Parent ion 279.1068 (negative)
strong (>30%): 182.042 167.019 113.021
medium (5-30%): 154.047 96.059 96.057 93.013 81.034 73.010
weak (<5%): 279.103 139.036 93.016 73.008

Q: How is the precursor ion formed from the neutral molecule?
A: [M-H]-
Q: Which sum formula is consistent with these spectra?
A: C13H14F2N4O
Q: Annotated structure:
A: CC(NC(=O)Nc1cnn(C)c1)c1ccc(F)c(F)c1
Q: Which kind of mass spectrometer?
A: Bruker timsTOF Pro 2
Q: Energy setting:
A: 20/40/60 eV combined
Q: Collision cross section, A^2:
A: 167.2
